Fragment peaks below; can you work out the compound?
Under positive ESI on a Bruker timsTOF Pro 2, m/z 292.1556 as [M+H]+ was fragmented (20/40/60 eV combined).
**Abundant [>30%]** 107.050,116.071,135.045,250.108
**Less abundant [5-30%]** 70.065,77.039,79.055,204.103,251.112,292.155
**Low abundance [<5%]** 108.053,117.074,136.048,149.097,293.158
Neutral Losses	C3H6 (propene) to 250.108
Formula	C16H21NO4
Smiles	CC(C)Oc1ccccc1CC(=O)N1CCCC1C(=O)O
Name	1-{2-[2-(propan-2-yloxy)phenyl]acetyl}pyrrolidine-2-carboxylic acid
